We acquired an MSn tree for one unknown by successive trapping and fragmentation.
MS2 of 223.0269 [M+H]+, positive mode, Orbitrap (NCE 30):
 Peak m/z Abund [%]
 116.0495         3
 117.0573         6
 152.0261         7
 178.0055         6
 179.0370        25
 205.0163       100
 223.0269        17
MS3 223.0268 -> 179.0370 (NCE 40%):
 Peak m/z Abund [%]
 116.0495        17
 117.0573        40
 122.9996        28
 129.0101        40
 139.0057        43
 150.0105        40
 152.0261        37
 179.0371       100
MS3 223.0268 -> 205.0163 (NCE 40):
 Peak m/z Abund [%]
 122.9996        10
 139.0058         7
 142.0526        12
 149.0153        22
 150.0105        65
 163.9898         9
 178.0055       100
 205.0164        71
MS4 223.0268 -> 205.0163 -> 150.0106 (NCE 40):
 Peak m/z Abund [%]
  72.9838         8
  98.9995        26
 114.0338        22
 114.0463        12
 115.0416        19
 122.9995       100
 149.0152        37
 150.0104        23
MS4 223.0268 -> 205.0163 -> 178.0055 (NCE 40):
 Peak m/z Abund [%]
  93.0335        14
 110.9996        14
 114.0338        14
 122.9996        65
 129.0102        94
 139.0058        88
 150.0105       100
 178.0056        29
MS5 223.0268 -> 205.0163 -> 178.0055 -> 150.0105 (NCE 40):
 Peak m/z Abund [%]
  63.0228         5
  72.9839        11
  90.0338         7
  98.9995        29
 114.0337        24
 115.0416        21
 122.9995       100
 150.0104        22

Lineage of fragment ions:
C10H8ClN2O2+ -(CO2)-> C9H8ClN2+
C10H8ClN2O2+ -(H2O)-> C10H6ClN2O+ -(C2HNO)-> C8H5ClN+
C10H8ClN2O2+ -(H2O)-> C10H6ClN2O+ -(CHN)-> C9H5ClNO+ -(CO)-> C8H5ClN+
{"formula": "C10H7ClN2O2", "smiles": "c1(-c2[nH]ncc2C(=O)O)ccccc1Cl", "name": "5-(2-chlorophenyl)-1H-pyrazole-4-carboxylic acid"}
